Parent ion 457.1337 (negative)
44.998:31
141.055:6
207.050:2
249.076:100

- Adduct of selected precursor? [M+HCOO]-
- So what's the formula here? C19H24O10
- Write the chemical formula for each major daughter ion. 249.076 C13H13O5-; 44.998 CHO2-
- Class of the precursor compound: Coumarin glycosides
- Structural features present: alcohol, methoxy, glycoside, benzene ring
- Output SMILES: c1(C)c(OC)c2c(C)cc(OC)c(OC3OC(CO)C(O)C(O)C3O)c2oc1=O
- MS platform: Orbitrap ID-X
- Which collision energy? NCE 20
